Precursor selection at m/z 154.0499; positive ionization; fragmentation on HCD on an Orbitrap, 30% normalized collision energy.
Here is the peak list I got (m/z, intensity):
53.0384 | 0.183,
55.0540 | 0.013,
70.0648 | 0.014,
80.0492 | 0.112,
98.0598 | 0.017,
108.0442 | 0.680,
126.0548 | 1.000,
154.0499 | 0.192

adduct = [M+H]+
formula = C7H7NO3
smiles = Cc1cc(C(=O)O)[nH]c(=O)c1
